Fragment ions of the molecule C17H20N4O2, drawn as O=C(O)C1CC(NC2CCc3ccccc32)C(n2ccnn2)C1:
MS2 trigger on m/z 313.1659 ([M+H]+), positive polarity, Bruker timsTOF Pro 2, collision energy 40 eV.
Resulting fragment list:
82.0660 0.52 = C5H8N+ / 91.0553 0.05 = C7H7+ / 110.0608 0.03 = C6H8NO+ / 115.0551 0.14 = C9H7+ / 117.0705 1.00 = C9H9+ /
128.0714 0.41 = C6H10NO2+ / 197.1045 0.04 = C8H13N4O2+
CCS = 169.8
